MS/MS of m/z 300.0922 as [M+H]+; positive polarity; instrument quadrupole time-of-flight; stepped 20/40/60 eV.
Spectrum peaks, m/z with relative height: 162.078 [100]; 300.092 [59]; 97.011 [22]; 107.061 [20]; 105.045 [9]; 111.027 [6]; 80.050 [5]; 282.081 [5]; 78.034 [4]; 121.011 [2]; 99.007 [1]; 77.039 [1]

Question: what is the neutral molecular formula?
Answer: C14H13N5OS
Question: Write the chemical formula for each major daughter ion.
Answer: 282.081 C14H12N5S+, 162.078 C7H8N5+, 111.027 C6H7S+, 97.011 C5H5S+, 80.050 C5H6N+, 78.034 C5H4N+
Question: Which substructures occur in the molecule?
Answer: amide; pyridine; thiophene
Question: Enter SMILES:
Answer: O=C(CCc1ccsc1)Nc1nnc(-c2ccccn2)[nH]1
